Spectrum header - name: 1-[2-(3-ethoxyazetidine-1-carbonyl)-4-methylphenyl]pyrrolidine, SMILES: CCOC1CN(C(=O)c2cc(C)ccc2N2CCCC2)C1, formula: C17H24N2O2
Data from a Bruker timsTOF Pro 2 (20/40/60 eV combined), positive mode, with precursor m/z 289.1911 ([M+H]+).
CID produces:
"peak","mass/charge","norm. int. %","assignment"
"1","128.063","7","C10H8+"
"2","143.085","3","C11H11+"
"3","154.066","17","C11H8N+"
"4","155.074","20","C11H9N+"
"5","168.082","3","C12H10N+"
"6","170.097","31","C12H12N+"
"7","188.109","100","C12H14NO+"
"8","289.191","11","C17H25N2O2+"
